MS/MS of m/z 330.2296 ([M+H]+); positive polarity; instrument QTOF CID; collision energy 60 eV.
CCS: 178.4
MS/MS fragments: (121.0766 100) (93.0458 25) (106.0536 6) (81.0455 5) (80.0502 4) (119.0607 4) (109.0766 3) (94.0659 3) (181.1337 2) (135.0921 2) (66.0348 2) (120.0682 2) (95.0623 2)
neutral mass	329.2216
precursor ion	C18H28N5O+
fragments	121.0766 C7H9N2+; 106.0536 C6H6N2+; 93.0458 C5H5N2+; 81.0455 C4H5N2+; 80.0502 C5H6N+
formula	C18H27N5O
rdbe	8
groups	secondary amine, pyrazole
smiles	CCn1nccc1C1OCCCC1CNC(C)c1nccnc1C
